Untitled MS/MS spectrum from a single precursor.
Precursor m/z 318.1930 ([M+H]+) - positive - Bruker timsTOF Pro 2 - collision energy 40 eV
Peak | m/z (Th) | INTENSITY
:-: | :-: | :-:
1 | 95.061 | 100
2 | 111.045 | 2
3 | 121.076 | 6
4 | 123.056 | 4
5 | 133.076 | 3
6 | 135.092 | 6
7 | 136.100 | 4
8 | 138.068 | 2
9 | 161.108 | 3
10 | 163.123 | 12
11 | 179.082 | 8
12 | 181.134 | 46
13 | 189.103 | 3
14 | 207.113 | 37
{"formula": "C16H23N5O2", "smiles": "C(=O)(NCc1cncn1C)C1CCCOC1c1nccn1CC"}
